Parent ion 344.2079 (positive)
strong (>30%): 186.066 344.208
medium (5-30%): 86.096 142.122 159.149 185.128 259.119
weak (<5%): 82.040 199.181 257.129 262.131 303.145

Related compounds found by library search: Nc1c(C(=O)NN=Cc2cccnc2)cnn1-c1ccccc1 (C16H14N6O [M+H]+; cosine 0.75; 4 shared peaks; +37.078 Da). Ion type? [M+H]+. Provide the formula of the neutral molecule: C18H25N5O2. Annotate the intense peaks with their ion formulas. 186.066 C10H8N3O+, 185.128 C9H17N2O2+, 159.149 C8H19N2O+, 142.122 C8H16NO+, 86.096 C5H12N+. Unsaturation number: 9. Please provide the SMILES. COCCN1CCC(NC(=O)c2cnn(-c3ccccc3)c2N)CC1. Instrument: Orbitrap ID-X. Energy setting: NCE 20%.
